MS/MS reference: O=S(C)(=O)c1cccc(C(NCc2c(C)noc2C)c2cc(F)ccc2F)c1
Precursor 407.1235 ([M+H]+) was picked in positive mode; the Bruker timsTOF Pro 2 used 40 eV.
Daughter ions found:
110.061 100
281.045 69
202.059 38
68.050 36
261.038 20
82.066 11
201.052 11
182.053 3
CCS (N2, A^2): 195.0
